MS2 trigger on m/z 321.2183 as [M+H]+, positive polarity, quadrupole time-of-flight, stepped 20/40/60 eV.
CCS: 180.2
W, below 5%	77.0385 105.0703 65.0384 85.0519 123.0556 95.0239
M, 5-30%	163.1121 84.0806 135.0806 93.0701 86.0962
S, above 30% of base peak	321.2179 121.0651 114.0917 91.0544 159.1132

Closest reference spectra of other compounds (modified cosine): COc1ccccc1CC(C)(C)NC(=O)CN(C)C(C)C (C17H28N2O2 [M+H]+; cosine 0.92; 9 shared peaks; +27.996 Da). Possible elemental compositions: C18H28N2O3 (+3.2 ppm), C16H30F2N2S (+3.9 ppm), C15H32N2O3S (-7.3 ppm); 15 CHNOPSFCl formulas within 10 ppm. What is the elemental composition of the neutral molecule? C18H28N2O3. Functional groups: amide; methoxy; tertiary amine; benzene ring; morpholine. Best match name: 4-ethyl-N-[1-(2-methoxyphenyl)-2-methylpropan-2-yl]morpholine-2-carboxamide. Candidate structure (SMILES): CCN1CCOC(C(=O)NC(C)(C)Cc2ccccc2OC)C1.
